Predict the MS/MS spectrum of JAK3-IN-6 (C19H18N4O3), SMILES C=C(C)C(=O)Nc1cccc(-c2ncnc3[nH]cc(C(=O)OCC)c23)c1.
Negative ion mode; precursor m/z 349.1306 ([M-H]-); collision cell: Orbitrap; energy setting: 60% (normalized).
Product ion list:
207.0432	43
208.0748	19
234.0541	100
261.0407	15
275.0930	27
277.1085	29
287.0569	45
303.0878	17
